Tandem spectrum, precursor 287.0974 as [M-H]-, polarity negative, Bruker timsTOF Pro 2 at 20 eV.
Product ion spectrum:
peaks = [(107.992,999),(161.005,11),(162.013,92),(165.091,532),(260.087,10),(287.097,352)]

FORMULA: C14H16N4OS
SMILES: C(c1nnc(NCc2cc(C#N)cs2)o1)C1CCCC1
